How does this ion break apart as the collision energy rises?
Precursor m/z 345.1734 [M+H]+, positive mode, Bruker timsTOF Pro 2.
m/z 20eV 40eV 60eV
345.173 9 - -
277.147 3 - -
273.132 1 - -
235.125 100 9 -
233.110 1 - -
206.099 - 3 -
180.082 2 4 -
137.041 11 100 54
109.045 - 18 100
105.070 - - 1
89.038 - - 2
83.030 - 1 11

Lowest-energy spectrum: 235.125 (C13H16FN2O+) on top. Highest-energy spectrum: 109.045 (C7H6F+) on top.
Which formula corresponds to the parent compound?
C18H21FN4O2
Inferred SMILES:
Cc1ccc(F)cc1C(=O)N1CCN(Cc2noc(C3CC3)n2)CC1
What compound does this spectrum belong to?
1-[(5-cyclopropyl-1,2,4-oxadiazol-3-yl)methyl]-4-(5-fluoro-2-methylbenzoyl)piperazine
